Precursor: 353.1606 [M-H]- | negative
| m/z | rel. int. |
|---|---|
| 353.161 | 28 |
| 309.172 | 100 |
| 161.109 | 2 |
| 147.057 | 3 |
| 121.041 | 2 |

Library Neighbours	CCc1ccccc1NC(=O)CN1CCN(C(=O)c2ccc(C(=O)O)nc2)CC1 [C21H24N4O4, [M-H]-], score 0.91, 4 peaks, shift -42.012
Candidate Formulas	C19H25ClF2N2 (+1.3 ppm), C19H22N4O3 (-3.7 ppm), C19H27FO3S (+3.9 ppm), C11H24ClFN8O2 (-4.5 ppm), C13H28FN4O2PS (+6.8 ppm); 50 CHNOPSFCl formulas within 10 ppm
Formula	C19H22N4O3
Groups	carboxylic acid, amide, tertiary amine, aniline nitrogen, benzene ring, pyridine, piperazine
Smiles	O=C(O)c1ccc(C(=O)NCCN2CCN(c3ccccc3)CC2)nc1
Name	6-{[2-(4-phenylpiperazin-1-yl)ethyl]carbamoyl}pyridine-3-carboxylic acid
Instrument	Bruker timsTOF Pro 2
Collision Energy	20 eV
Ccs	226.2
